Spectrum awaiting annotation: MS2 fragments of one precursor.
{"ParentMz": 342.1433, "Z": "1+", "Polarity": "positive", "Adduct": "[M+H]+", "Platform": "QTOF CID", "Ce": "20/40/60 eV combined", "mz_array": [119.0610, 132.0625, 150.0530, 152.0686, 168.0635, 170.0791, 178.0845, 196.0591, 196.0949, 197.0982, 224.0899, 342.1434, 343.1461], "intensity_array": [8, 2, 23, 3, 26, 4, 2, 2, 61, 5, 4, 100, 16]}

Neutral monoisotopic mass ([M+H]+): 342.1433 - 1.0073 = 341.1360 Da
formula_candidates=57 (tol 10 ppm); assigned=C16H18F3N3O2; error=+2.7 ppm; rdbe=8
Sub-formulas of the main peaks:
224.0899 C9H13F3NO2+, loss of C7H6N2
196.0949 C8H13F3NO+, loss of C8H6N2O
170.0791 C6H11F3NO+, loss of C10H8N2O
168.0635 C6H9F3NO+, loss of C10H10N2O
152.0686 C6H9F3N+, loss of C10H10N2O2
150.0530 C6H7F3N+, loss of C10H12N2O2
Parts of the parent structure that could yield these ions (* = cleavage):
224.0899 *C(C)C(=O)N1CCC(O)(C(F)(F)F)CC1
170.0791 *N1CCC(O)(C(F)(F)F)CC1
168.0635 *N1CCC(O)(C(F)(F)F)CC1
152.0686 *N1CCC(*)(C(F)(F)F)CC1
Record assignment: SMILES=CC(C(=O)N1CCC(O)(C(F)(F)F)CC1)n1cnc2ccccc21; formula=C16H18F3N3O2
